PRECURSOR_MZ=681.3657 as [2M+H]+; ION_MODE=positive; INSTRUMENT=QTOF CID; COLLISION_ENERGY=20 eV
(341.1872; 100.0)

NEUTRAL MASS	340.1787
FORMULA	C20H24N2O3
RDBE	10
